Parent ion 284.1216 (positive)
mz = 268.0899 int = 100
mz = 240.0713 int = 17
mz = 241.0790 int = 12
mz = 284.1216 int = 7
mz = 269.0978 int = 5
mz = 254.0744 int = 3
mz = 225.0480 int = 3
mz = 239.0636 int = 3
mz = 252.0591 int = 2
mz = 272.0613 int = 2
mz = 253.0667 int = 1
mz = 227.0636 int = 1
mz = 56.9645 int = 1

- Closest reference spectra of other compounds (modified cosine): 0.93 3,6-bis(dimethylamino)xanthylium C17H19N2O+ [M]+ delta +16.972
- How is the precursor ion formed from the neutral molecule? [M]+
- Top-ranked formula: C16H18N3S+
- Can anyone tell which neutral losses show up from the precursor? CH3 (a methyl radical) to 269.0978, C2H7N (dimethylamine or ethylamine) to 239.0636
- What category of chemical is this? Organoheterocyclic compounds > Benzothiazines
- Functional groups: aniline nitrogen; benzene ring
- Structure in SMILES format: [N+](C)(C)=c1ccc2nc3ccc(N(C)C)cc3sc-2c1
- Identified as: 3-N,3-N,7-N,7-N-tetramethylphenothiazin-5-ium-3,7-diamine
- Instrument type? Orbitrap ID-X
- Energy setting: NCE 60
